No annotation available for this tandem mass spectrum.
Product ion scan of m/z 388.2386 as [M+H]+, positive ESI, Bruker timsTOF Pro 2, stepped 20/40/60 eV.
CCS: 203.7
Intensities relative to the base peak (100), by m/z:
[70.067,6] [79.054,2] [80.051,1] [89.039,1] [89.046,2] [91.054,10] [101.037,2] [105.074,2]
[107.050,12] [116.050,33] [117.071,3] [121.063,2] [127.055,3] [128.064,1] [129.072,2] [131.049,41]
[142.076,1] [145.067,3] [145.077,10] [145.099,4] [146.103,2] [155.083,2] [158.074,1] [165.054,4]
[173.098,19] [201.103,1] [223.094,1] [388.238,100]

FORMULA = C25H29N3O
SMILES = N#Cc1cccc(CN2CCC(NC3CC4(CCC4)Oc4ccccc43)CC2)c1
